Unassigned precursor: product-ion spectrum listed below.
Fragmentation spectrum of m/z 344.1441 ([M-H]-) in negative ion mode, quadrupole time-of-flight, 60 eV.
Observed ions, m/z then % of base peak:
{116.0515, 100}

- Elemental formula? C18H23N3O2S
- Assigned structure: CSC1(CNC(=O)c2cc(C)n(-c3ccccc3)n2)CCOCC1
